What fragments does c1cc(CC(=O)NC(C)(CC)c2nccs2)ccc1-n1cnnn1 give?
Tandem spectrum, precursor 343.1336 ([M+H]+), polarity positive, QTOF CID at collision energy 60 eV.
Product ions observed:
{140.0535 (64)  131.0609 (43)  125.0298 (68)  124.0219 (26)  112.0221 (23)  107.0732 (4)  106.0653 (3)  104.0499 (9)  99.0142 (57)  98.0063 (100)  86.0065 (14)  80.0501 (3)  77.0391 (11)}
CCS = 185.4
